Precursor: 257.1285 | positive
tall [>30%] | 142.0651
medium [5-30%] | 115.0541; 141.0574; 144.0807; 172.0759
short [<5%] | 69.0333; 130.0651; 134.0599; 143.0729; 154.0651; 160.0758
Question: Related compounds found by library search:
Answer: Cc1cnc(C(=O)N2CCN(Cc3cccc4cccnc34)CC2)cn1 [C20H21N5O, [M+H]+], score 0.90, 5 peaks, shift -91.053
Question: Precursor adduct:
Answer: [M+H]+
Question: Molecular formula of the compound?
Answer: C15H16N2O2
Question: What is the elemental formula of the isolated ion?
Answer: C15H17N2O2+
Question: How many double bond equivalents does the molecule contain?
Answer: 9
Question: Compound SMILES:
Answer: COc1ccc2cccnc2c1CNC(=O)C1CC1
Question: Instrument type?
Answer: Orbitrap ID-X
Question: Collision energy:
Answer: 60% (normalized)
